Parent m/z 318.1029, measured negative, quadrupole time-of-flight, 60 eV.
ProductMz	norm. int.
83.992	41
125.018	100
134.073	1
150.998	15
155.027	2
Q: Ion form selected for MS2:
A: [M-H]-
Q: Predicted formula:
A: C14H17N5O2S
Q: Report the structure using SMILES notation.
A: O=C(Nc1nc2c(s1)COCC2)NC1CCc2[nH]ncc2C1
